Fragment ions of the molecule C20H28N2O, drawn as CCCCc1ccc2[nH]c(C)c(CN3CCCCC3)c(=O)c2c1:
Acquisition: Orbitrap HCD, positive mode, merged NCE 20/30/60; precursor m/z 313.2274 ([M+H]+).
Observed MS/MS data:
Intense, > 30 %:
228.138 [C15H18NO+], 86.096 [C5H12N+]
Moderate, 5–30 %:
313.228 [C20H29N2O+], 204.150, 185.084 [C12H11NO+], 150.103
Faint, ≤ 5 %:
157.089 [C11H11N+]
